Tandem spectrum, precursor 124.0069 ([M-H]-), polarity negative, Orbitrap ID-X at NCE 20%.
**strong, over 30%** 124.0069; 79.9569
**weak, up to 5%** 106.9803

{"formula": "C2H7NO3S", "diagnostic_ions": "79.9569 = SO3 radical anion", "groups": "primary amine; sulfonic acid", "smiles": "NCCS(=O)(=O)O", "name": "taurine", "reported_from": "Homo sapiens, Artemisia herba-alba, Mus musculus and others"}
